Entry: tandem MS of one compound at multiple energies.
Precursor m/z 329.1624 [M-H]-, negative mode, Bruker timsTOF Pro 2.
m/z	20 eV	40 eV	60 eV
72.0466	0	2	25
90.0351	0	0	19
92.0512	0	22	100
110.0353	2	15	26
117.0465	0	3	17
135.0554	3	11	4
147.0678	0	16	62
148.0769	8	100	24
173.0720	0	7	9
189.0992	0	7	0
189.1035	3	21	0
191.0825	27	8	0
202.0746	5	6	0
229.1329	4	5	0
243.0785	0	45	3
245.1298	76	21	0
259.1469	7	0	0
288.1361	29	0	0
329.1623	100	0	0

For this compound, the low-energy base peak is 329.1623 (C17H21N4O3-) and the high-energy base peak is 92.0512 (C6H6N-).
- What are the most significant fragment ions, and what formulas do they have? 245.1298 C14H17N2O2-, 191.0825 C10H11N2O2-, 189.1035 C11H13N2O-, 148.0769 C9H10NO-, 135.0554 C7H7N2O-, 117.0465 C7H5N2-, 110.0353 C4H4N3O-, 92.0512 C6H6N-
- Molecular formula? C17H22N4O3
- Any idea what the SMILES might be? CCC(=O)Nc1cccc(C(=O)NC(c2nc(C)no2)C(C)C)c1
- Give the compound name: N-[2-methyl-1-(3-methyl-1,2,4-oxadiazol-5-yl)propyl]-3-propanamidobenzamide
